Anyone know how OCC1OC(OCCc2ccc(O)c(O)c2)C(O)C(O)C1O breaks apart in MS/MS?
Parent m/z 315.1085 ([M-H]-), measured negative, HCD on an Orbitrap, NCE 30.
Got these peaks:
strong (>30%): 59.0135 [C2H3O2-] 135.0449 [C8H7O2-] 89.0241 [C3H5O3-] 101.0241 [C4H5O3-] 71.0135 [C3H3O2-] 119.0347 [C4H7O4-]
medium (5-30%): 113.0241 [C5H5O3-] 315.1069 [C14H19O8-] 153.0556 [C8H9O3-]
weak (<5%): 187.0970 [C9H15O4-] 87.0085 [C3H3O3-] 85.0291 [C4H5O2-] 143.0345 [C6H7O4-] 95.0138 [C5H3O2-] 131.0349 [C5H7O4-] 73.0293 [C3H5O2-]
